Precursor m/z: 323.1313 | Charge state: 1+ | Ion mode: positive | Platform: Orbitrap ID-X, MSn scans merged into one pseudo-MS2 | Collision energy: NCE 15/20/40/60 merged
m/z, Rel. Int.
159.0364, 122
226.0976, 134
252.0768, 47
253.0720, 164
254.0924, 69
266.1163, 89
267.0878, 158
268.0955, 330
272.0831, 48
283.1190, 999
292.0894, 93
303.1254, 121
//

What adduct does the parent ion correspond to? [M+H]+. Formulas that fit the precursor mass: C15H16F2N4O2 (-0.3 ppm), C15H24F2OS2 (+1.1 ppm), C17H20ClFN2O (-2.5 ppm), C10H19F5N4S (-3.2 ppm), C14H20F2O6 (+3.8 ppm); 27 CHNOPSFCl formulas within 5 ppm. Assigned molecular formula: C15H16F2N4O2. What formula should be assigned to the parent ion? C15H17F2N4O2+. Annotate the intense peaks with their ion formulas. 303.1254 C15H16FN4O2+, 292.0894 C14H12F2N3O2+, 283.1190 C15H15N4O2+, 268.0955 C14H12N4O2+, 267.0878 C14H11N4O2+, 253.0720 C13H9N4O2+, 226.0976 C13H12N3O+, 159.0364 C6H5F2N2O+. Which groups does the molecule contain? amide, benzene ring, pyrazole. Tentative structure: CNC(=O)c1ccc(C)c(NC(=O)c2cn(C)nc2C(F)F)c1. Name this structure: 3-(difluoromethyl)-1-methyl-N-[2-methyl-5-(methylcarbamoyl)phenyl]-1H-pyrazole-4-carboxamide.
